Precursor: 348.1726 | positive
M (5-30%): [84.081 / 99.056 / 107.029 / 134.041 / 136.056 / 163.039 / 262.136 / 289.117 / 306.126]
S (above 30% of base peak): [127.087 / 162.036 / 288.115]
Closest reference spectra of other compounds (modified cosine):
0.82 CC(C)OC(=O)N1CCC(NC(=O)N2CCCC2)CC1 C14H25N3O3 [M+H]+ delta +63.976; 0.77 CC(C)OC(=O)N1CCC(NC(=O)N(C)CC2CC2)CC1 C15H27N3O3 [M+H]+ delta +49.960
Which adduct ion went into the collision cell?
[M+H]+
Candidate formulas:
C15H23F2N3O4 (-1.0 ppm), C18H22FN3O3 (+2.3 ppm), C15H26FN3O3S (-7.4 ppm); 51 CHNOPSFCl formulas within 10 ppm
What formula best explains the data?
C18H22FN3O3
PRECURSOR_FORMULA:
C18H23FN3O3+
Which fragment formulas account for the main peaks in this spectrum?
288.115 C15H15FN3O2+; 162.036 C9H5FNO+; 134.041 C8H5FN+; 127.087 C6H11N2O+; 84.081 C5H10N+
Hallmark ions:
84.081 = tetrahydropyridinium (piperidine type)
Compound:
propan-2-yl 4-(4-fluoro-1H-indole-2-amido)piperidine-1-carboxylate
Structure, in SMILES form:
CC(C)OC(=O)N1CCC(NC(=O)c2cc3c(F)cccc3[nH]2)CC1
MS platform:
Bruker timsTOF Pro 2
Energy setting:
stepped 20/40/60 eV
Collision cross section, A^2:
185.1
